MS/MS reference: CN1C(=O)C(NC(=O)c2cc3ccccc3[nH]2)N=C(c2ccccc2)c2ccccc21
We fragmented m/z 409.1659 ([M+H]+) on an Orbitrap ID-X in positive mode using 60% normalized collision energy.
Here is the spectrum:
above 30% of base peak:
221.1078 [C15H13N2+]
5-30%:
144.0443 [C9H6NO+]
below 5%:
89.0384 [C7H5+] / 116.0493 [C8H6N+] / 143.0603 [C9H7N2+] / 146.0600 [C9H8NO+]
